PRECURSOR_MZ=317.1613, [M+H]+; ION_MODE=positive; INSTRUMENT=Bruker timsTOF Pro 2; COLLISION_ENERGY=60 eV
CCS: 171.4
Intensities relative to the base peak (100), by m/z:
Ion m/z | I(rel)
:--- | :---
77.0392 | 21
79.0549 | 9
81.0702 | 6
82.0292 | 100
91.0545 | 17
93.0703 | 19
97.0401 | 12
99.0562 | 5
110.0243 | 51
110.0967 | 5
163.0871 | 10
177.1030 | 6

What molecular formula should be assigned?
C16H20N4O3
Write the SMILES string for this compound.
CCc1nnc(C23CCCC2CN(C(=O)c2ocnc2C)C3)o1
